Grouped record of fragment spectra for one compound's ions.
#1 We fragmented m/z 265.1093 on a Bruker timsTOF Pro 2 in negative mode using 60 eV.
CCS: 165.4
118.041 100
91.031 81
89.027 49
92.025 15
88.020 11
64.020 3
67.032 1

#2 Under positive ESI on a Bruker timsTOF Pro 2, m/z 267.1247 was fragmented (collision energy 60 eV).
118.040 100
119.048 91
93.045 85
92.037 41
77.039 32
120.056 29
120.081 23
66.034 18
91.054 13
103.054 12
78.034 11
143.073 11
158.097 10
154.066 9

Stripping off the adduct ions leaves 266.1166 from 265.1093 as [M-H]-; 266.1174 from 267.1247 as [M+H]+.
Identify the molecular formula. C15H14N4O. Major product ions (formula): from the [M-H]- precursor, 118.041 C6H4N3-. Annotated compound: N-(2,4-dimethylphenyl)-[1,2,4]triazolo[4,3-a]pyridine-6-carboxamide. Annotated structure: Cc1ccc(NC(=O)c2ccc3nncn3c2)c(C)c1.
